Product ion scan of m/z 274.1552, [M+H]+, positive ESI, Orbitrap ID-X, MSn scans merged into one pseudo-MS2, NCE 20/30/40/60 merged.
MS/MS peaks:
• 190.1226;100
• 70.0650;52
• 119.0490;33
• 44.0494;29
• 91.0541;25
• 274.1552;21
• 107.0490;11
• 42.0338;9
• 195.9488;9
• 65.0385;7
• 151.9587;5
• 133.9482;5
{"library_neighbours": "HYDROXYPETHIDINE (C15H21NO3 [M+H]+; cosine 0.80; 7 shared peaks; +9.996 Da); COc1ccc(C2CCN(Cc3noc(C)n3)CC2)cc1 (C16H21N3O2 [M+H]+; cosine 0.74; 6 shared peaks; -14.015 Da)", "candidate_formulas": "C15H19N3O2 (+0.7 ppm), C10H22F3N3S (-2.7 ppm), C12H23ClF3N (+3.0 ppm), C12H20FN3O3 (-3.5 ppm), C10H20ClN7 (+3.9 ppm); 7 CHNOPSFCl formulas within 5 ppm", "formula": "C15H19N3O2", "fragments": "190.1226 C12H16NO+, 119.0490 C8H7O+, 107.0490 C7H7O+, 91.0541 C7H7+, 70.0650 C4H8N+, 65.0385 C5H5+, 44.0494 C2H6N+, 42.0338 C2H4N+", "smiles": "c1(CN2CCC(c3ccc(O)cc3)CC2)noc(C)n1"}
